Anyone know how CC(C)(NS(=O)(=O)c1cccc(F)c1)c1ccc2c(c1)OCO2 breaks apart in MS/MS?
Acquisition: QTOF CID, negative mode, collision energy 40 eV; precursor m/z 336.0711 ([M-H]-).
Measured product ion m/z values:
30-100%: 95.0304 [C6H4F-], 158.9921 [C6H4FO2S-] | 5-30%: 91.0189 [C6H3O-], 109.0461, 121.0296 [C7H5O2-], 336.0713 [C16H15FNO4S-] | 0-5%: 93.0347 [C6H5O-], 110.0412, 111.0259, 162.0556 [C9H8NO2-], 174.0023, 214.0341 [C9H9FNO2S-]
